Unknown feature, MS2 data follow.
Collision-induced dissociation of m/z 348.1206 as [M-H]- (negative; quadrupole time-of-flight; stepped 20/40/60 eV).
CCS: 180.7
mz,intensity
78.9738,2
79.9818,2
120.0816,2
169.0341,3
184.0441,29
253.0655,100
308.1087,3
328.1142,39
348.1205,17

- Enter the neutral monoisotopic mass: 349.1272
- Elemental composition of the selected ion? C14H20F2N3O3S-
- Peak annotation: 328.1142 C14H19FN3O3S-; 308.1087 C14H18N3O3S-; 253.0655 C11H13N2O3S-; 184.0441 C8H10NO2S-
- formula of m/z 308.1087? C14H18N3O3S-
- What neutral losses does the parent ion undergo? FH (hydrogen fluoride) to 328.1142
- What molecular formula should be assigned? C14H21F2N3O3S
- Sum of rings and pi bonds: 5
- Which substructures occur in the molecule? sulfonamide, urea, benzene ring
- Top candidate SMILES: Cc1ccc(C)c(S(=O)(=O)NCCNC(=O)N(C)CC(F)F)c1
